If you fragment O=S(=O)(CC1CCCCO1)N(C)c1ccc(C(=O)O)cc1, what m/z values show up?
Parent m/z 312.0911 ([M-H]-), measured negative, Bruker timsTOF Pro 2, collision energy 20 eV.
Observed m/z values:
> 30 %: 312.0918 [C14H18NO5S-]; 268.1021 [C13H18NO3S-] | 5–30 %: 163.0433 [C6H11O3S-]; 149.0480 [C8H7NO2-]; 121.0530 [C7H7NO-] | ≤ 5 %: 169.0212 [C7H7NO2S-]; 120.0449 [C7H6NO-]; 105.0590 [C7H7N-]
CCS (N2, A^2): 175.6
